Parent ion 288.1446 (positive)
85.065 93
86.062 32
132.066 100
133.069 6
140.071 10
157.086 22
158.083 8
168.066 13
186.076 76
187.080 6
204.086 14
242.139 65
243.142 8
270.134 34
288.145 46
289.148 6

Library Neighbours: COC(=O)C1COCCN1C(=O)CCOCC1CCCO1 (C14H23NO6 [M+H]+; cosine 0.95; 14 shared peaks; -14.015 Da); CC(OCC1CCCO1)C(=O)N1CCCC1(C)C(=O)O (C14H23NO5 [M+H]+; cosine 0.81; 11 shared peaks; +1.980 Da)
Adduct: [M+H]+
Formula: C13H21NO6
Precursor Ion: C13H22NO6+
Fragments: 270.134 C13H20NO5+; 242.139 C12H20NO4+; 204.086 C8H14NO5+; 186.076 C8H12NO4+; 157.086 C8H13O3+; 132.066 C5H10NO3+; 86.062 C4H8NO+; 85.065 C5H9O+
Groups: carboxylic acid, amide, morpholine
Smiles: O=C(O)C1COCCN1C(=O)CCOCC1CCCO1
Name: 4-{3-[(oxolan-2-yl)methoxy]propanoyl}morpholine-3-carboxylic acid
Instrument: Bruker timsTOF Pro 2
Collision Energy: 20 eV
Ccs: 163.9
